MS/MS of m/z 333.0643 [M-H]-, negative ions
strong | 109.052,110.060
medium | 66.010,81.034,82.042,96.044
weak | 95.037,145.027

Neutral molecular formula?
C12H13F3N4O2S
In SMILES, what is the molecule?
O=S(=O)(Cc1ccccc1C(F)(F)F)Nc1nc(C)nn1C
MS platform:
Bruker timsTOF Pro 2
Collision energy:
60 eV
CCS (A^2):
169.1
